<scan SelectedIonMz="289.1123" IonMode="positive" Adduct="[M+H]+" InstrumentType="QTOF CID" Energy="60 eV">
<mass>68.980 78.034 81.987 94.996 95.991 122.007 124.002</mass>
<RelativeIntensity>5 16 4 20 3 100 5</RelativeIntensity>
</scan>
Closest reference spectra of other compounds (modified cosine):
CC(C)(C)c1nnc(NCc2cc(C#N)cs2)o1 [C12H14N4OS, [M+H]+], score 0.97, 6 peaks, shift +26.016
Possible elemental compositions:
C10H19ClF2N2O3 (-0.7 ppm), C14H16N4OS (+1.9 ppm), C10H22ClFN2O2S (-8.4 ppm), C6H15ClF2N8O (+8.6 ppm), C8H16ClF3N6 (-9.3 ppm); 37 CHNOPSFCl formulas within 10 ppm
What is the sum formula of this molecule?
C14H16N4OS
Contained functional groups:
nitrile; thiophene
Tentative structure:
N#Cc1csc(CNc2nnc(CC3CCCC3)o2)c1
